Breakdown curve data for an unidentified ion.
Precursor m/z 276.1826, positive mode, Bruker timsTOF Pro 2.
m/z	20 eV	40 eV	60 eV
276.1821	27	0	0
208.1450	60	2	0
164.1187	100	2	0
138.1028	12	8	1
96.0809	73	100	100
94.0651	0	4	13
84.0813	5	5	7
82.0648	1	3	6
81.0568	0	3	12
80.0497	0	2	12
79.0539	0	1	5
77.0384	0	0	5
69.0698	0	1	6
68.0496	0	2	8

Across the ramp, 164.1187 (C9H14N3+) is the base peak at the low end and 96.0809 (C6H10N+) at the high end.
Question: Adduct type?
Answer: [M+H]+
Question: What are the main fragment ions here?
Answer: 208.1450 C11H18N3O+; 164.1187 C9H14N3+; 138.1028 C7H12N3+; 96.0809 C6H10N+; 94.0651 C6H8N+; 81.0568 C5H7N+; 80.0497 C5H6N+
Question: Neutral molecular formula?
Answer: C14H21N5O
Question: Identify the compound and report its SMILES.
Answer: CC(C)c1nc(CN2CCCC2Cn2cccn2)no1
